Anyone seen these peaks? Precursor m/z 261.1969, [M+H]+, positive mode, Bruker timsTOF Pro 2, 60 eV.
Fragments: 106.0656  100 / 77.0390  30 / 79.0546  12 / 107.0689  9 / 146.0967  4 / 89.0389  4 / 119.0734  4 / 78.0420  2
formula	C16H24N2O
smiles	c1cc(CC(=O)NC(C)C)ccc1NCC1CCC1
